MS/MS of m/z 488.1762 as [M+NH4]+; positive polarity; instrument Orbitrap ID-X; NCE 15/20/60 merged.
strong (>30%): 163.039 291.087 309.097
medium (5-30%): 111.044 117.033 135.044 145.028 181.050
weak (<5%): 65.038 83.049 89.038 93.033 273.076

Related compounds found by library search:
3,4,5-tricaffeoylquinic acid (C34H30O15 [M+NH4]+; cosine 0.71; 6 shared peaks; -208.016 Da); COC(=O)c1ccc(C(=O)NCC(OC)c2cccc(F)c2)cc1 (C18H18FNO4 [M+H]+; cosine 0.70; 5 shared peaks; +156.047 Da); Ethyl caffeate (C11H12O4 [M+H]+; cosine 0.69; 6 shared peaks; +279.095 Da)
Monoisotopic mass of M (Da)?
470.1424
Formulas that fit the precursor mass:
C21H26O12 (-0.1 ppm), C20H28Cl2N6OS (+0.3 ppm), C15H27N4O11P (+2.1 ppm); 177 CHNOPSFCl formulas within 5 ppm
Chemical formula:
C21H26O12
Hallmark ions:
163.039 = caffeoyl acylium
Which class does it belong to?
Phenylpropanoids and polyketides > Cinnamic acids and derivatives > Hydroxycinnamic acids and derivatives
Present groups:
ester, phenol, alcohol, glycoside, benzene ring
Structure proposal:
O=C(C=Cc1ccc(O)c(O)c1)OC1C(O)C=CC(OC2OC(CO)C(O)C(O)C2O)C1O
